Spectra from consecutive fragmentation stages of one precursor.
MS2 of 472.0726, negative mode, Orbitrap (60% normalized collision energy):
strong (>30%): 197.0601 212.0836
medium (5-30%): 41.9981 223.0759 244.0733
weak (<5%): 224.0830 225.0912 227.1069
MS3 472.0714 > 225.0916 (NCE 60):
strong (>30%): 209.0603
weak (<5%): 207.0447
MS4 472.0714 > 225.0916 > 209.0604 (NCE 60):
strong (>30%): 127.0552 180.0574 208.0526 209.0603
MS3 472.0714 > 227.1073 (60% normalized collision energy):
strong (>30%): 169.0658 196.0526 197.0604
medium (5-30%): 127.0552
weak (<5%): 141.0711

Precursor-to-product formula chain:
C24H20Cl2NO5- -(C9H7Cl2NO3)-> C15H13O2- -(CH4)-> C14H9O2-
C24H20Cl2NO5- -(C9H5Cl2NO3)-> C15H15O2-
{"adduct": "[M-H]-", "formula": "C24H21Cl2NO5", "class": "Organic acids and derivatives > Carboxylic acids and derivatives > Amino acids, peptides, and analogues", "smiles": "c1ccc(Cl)c(C(=O)NC(Cc2ccc(-c3c(OC)cccc3OC)cc2)C(=O)O)c1Cl"}
